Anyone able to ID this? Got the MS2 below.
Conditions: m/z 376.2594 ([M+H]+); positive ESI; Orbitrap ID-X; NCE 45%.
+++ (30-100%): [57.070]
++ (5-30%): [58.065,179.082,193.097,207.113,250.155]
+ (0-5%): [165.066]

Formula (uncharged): C21H33N3O3. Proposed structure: CCOC(=O)c1ccc(N2CCCN(C(=O)C(C)C(CC)CC)CC2)nc1.
